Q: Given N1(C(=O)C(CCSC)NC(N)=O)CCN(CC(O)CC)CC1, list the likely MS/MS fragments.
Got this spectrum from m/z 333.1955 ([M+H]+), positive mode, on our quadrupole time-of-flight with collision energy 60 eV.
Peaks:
abundant, over 30% | 70.065 [C4H8N+],84.068 [C4H8N2+],91.054,97.077 [C5H9N2+],98.097 [C6H12N+],99.092 [C5H11N2+],104.053 [C4H10NS+],112.114 [C7H14N+],141.140 [C8H17N2+],159.149 [C8H19N2O+]
less abundant, 5 to 30% | 61.011 [C2H5S+],83.061 [C4H7N2+],85.076 [C4H9N2+],86.097 [C5H12N+],98.085 [C5H10N2+],157.135 [C8H17N2O+]
